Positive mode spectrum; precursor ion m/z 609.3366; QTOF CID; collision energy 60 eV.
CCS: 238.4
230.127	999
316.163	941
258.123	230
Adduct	[2M+Na]+
Formula	C15H23N3O3
Smiles	CCc1nnc(C23CCCC2CN(C(=O)C(C)(C)O)C3)o1
